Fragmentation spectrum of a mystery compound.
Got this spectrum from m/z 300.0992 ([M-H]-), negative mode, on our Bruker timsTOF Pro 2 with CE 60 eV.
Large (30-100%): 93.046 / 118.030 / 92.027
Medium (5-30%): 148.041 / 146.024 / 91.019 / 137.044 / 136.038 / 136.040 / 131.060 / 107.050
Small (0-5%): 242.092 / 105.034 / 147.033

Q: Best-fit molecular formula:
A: C15H15N3O4
Q: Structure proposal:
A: O=C(O)COc1cccc(C(=O)N2CCc3[nH]ncc3C2)c1
Q: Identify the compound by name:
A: 2-(3-{1H,4H,5H,6H,7H-pyrazolo[4,3-c]pyridine-5-carbonyl}phenoxy)acetic acid
